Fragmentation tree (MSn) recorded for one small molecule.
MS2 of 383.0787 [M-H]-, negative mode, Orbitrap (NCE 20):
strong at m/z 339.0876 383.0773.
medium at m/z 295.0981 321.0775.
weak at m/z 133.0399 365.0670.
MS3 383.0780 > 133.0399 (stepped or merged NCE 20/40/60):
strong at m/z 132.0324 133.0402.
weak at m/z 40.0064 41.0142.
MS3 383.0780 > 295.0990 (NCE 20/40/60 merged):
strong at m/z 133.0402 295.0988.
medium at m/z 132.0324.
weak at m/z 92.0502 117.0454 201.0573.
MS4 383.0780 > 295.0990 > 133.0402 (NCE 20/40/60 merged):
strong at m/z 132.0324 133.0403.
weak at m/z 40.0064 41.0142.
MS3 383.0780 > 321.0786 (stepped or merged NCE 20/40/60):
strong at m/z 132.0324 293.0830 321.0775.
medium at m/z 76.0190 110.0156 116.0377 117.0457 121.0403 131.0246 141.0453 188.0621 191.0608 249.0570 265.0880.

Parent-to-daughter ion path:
C18H12FN4O5- -(C2O4)-> C16H12FN4O-
C18H12FN4O5- -(CH2O3)-> C17H10FN4O2-
Formula: C18H13FN4O5
Smiles: O=C(O)c1ccc(Nc2nc(Nc3ccc(O)c(C(=O)O)c3)ncc2F)cc1
Name: 5-((4-(4-Carboxyanilino)-5-fluoropyrimidin-2-yl)amino)-2-hydroxybenzoic acid
